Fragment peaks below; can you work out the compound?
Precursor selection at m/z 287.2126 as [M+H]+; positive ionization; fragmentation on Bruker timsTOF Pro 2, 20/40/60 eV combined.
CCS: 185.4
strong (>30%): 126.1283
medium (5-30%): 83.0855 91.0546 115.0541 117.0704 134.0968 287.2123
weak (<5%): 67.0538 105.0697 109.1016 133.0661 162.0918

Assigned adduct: [M+H]+. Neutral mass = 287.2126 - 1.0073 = 286.2053 Da.
Searched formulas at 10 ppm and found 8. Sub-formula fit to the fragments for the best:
C15H27FN2O2 -1.2 ppm, 67%
C18H26N2O +2.8 ppm, 94%
C11H23FN8 +8.2 ppm, 89%
With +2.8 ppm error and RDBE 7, C18H26N2O fits the fragments better than the alternatives.
So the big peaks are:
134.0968 C9H12N+, loss of C9H15NO
126.1283 C8H16N+, loss of C10H11NO
117.0704 C9H9+, loss of C9H18N2O
91.0546 C7H7+, loss of C11H20N2O; benzyl/tropylium
83.0855 C6H11+, loss of C12H16N2O
The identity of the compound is NC(CC1CCCCC1)C(=O)NC1CC1c1ccccc1, formula C18H26N2O.
